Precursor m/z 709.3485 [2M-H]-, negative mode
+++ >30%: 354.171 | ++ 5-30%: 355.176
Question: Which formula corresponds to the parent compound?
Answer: C21H25NO4
Question: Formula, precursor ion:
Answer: C42H49N2O8-
Question: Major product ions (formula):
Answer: 354.171 C21H24NO4-
Question: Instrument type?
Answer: Bruker timsTOF Pro 2
Question: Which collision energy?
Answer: 20 eV
Question: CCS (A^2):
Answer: 267.5
